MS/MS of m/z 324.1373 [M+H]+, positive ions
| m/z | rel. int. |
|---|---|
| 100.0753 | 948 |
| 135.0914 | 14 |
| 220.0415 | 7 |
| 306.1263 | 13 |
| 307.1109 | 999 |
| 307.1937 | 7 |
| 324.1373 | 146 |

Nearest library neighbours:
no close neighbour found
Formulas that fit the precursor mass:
C18H17F4N (+1.0 ppm), C15H21N3O3S (-1.0 ppm), C9H22N7O2PS (+2.1 ppm); 20 CHNOPSFCl formulas within 5 ppm
Assigned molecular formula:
C15H21N3O3S
MS2 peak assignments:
307.1109 C15H19N2O3S+; 100.0753 C5H10NO+
Signature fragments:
100.0753 = methylene-morpholinium
Degrees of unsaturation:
7
Predicted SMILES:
NC(=O)c1c(NC(=O)CN2CCOCC2)sc2c1CCCC2
MS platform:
Orbitrap ID-X
CE:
20% (normalized)
